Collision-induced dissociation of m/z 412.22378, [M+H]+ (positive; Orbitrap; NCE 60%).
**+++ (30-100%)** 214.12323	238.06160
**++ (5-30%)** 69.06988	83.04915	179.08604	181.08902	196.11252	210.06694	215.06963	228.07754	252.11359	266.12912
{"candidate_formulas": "C23H35ClFNS (+0.6 ppm), C23H29N3O4 (+1.7 ppm), C19H36F2NO2PS (-1.8 ppm), C15H33N5O6S (+3.3 ppm), C18H30ClN7O2 (+3.8 ppm); 36 CHNOPSFCl formulas within 5 ppm", "formula": "C23H29N3O4", "fragments": "252.11359 C15H14N3O+; 238.06160 C13H8N3O2+; 214.12323 C14H16NO+; 210.06694 C12H8N3O+; 196.11252 C14H14N+; 181.08902 C13H11N+; 83.04915 C5H7O+; 69.06988 C5H9+", "class": "Pyridoindoles", "smiles": "C=CC(C)(C)C12C=C(OC)C(=O)N3C(C(C)C)C(=O)NC31N(OC)c1ccccc12"}
